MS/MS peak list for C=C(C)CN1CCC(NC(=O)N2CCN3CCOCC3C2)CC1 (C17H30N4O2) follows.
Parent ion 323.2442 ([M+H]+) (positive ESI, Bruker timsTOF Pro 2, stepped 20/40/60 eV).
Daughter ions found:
major [>30%]: m/z 181.134 [C10H17N2O+]
moderate [5-30%]: m/z 323.245 [C17H31N4O2+],125.071 [C6H9N2O+],143.118 [C7H15N2O+],138.128 [C9H16N+]
minor [<5%]: m/z 82.066 [C5H8N+],136.112 [C9H14N+]
Collision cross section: 182.7
